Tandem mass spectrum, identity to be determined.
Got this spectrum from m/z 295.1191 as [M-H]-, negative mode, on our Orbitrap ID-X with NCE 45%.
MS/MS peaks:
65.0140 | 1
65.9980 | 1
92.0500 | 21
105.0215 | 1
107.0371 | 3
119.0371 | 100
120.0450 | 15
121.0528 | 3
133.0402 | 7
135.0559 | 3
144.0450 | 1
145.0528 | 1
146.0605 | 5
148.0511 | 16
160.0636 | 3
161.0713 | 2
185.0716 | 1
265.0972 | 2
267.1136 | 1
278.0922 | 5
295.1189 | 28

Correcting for [M-H]-, the parent compound comes out at 295.1191 + 1.0073 = 296.1264 Da.
For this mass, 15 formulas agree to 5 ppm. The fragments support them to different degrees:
C11H16F4N4O +1.2 ppm, 78%
C9H13FN10O +2.0 ppm, 95%
C16H16N4O2 -3.2 ppm, 99%
C8H18ClFN8O -4.2 ppm, 79%
Highest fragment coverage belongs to C16H16N4O2, which deviates by -3.2 ppm and has RDBE 11.
Assign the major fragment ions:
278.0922 C16H12N3O2-, loss of ammonia (H3N)
148.0511 C7H6N3O-, loss of C9H9NO
146.0605 C9H8NO-, loss of C7H7N3O
133.0402 C7H5N2O-, loss of C9H10N2O
120.0450 C7H6NO-, loss of C9H9N3O
92.0500 C6H6N-, loss of C10H9N3O2
Annotated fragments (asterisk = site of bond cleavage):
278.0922 *c1cc(O)c(C)cc1N=Nc1ccc2c(c1)CCC(=O)N2
148.0511 *N=Nc1cc(C)c(O)cc1N
146.0605 *c1ccc2c(c1)CCC(=O)N2
133.0402 *N=Nc1cc(C)c(O)cc1*
The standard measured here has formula C16H16N4O2 and structure Cc1cc(N=Nc2ccc3c(c2)CCC(=O)N3)c(N)cc1O.
